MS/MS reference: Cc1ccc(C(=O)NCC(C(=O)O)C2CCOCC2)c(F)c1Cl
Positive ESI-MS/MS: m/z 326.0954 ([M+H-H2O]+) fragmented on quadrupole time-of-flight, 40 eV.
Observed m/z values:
strong (>30%): 95.049 [C6H7O+] 171.002 [C8H5ClFO+]
medium (5-30%): 67.054 [C5H7+] 77.039 [C6H5+] 79.054 [C6H7+] 81.070 [C6H9+] 91.055 93.070 [C7H9+] 97.065 [C6H9O+]
weak (<5%): 65.038 [C5H5+] 83.049 [C5H7O+] 95.085 [C7H11+] 139.076 [C8H11O2+] 143.006 [C7H5ClF+]
Collision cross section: 173.1
